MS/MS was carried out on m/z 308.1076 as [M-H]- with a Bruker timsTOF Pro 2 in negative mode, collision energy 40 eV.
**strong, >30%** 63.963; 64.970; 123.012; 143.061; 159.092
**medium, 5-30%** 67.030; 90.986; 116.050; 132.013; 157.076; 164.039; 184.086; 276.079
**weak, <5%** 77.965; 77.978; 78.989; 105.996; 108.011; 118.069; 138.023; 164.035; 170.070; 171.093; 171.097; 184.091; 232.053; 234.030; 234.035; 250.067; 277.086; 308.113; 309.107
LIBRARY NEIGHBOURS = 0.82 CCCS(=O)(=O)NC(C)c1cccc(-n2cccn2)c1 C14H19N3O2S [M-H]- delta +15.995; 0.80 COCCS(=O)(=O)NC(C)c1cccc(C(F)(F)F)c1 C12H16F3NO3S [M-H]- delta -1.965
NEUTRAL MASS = 309.1147
FORMULA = C14H19N3O3S
SMILES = COCCS(=O)(=O)NC(C)c1cccc(-n2cccn2)c1
NAME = 2-methoxy-N-{1-[3-(1H-pyrazol-1-yl)phenyl]ethyl}ethane-1-sulfonamide
